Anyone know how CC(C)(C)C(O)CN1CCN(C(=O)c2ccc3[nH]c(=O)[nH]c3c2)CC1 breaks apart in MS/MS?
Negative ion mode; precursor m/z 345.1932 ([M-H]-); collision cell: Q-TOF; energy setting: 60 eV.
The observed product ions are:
132.033|100[C7H4N2O-] 146.049|33 158.050|15 159.056|17 188.040|7 188.047|37[C9H6N3O2-] 200.046|9[C10H6N3O2-] 200.050|6 201.055|4 202.062|50[C10H8N3O2-] 214.060|6 216.077|38[C11H10N3O2-] 243.090|33[C12H11N4O2-] 245.105|18[C12H13N4O2-] 257.106|42[C13H13N4O2-] 259.120|6[C13H15N4O2-]
